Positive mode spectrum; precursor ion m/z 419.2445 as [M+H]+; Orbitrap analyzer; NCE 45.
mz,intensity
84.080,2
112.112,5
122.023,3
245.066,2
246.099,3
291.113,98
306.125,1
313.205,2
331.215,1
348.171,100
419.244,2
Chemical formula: C25H30N4O2
Annotated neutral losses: C4H9N (pyrrolidine) to 348.171
Which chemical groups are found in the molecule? amide; tertiary amine; benzene ring; pyrrolidine
Report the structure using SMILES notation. CCCn1c(=O)c(-c2ccc(C(=O)NCCCN3CCCC3)cc2)nc2ccccc21
Title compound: 4-(3-OXO-4-PROPYL-3,4-DIHYDROQUINOXALIN-2-YL)-N-[3-(PYRROLIDIN-1-YL)PROPYL]BENZAMIDE
